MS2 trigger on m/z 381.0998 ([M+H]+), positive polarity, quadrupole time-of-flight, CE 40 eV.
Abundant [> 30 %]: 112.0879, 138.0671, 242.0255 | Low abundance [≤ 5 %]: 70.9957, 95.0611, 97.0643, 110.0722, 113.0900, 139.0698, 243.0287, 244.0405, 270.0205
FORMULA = C17H15F3N4OS
SMILES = Cc1cc(NC(=O)Cc2csc(-c3ccc(C(F)(F)F)cc3)n2)n(C)n1
NAME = N-(1,3-dimethyl-1H-pyrazol-5-yl)-2-{2-[4-(trifluoromethyl)phenyl]-1,3-thiazol-4-yl}acetamide
